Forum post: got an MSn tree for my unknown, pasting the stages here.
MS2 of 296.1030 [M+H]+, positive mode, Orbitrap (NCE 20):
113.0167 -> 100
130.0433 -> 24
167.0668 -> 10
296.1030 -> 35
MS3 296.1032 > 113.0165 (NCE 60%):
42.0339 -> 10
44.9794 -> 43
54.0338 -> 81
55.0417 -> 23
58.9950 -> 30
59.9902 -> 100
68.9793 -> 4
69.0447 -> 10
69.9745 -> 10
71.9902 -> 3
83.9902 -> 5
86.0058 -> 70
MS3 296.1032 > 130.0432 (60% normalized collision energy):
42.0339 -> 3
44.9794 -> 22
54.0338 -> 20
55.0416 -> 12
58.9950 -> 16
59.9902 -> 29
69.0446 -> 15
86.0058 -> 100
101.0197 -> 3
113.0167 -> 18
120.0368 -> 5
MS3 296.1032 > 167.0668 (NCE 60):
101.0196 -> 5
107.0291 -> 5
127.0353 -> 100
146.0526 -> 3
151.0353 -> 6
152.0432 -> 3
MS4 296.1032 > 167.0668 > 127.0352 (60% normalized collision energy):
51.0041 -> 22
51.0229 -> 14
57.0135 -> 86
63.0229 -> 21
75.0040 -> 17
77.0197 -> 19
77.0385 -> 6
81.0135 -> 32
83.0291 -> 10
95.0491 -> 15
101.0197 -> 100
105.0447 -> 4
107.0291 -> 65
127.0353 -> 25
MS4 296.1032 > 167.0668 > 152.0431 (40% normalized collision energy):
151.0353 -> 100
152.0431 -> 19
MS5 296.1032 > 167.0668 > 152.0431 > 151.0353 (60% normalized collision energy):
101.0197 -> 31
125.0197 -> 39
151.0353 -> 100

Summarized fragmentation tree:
C14H16F2N3S+ -(C10H11F2N)-> C4H5N2S+
C14H16F2N3S+ -(C10H8F2)-> C4H8N3S+
C14H16F2N3S+ -(C4H7N3S)-> C10H9F2+ -(C3H4)-> C7H5F2+
C14H16F2N3S+ -(C4H7N3S)-> C10H9F2+ -(CH3)-> C9H6F2+ -(H)-> C9H5F2+
Deduce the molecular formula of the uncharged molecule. C14H15F2N3S
Connectivity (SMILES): NCc1c[nH]c(=S)n1C1CCc2c(F)cc(F)cc2C1
Known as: Nepicastat
